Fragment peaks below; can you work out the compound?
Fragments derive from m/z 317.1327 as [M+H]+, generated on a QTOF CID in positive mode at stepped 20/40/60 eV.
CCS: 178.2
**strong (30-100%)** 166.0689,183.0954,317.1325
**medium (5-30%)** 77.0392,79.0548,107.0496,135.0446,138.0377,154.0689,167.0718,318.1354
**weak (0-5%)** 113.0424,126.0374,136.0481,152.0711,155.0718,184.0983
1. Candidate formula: C17H20N2O2S
2. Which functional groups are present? amide, phenol, benzene ring, thiazole
3. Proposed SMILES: c1(CCNC(=O)c2cc(C)ccc2O)nc2c(s1)CCCC2
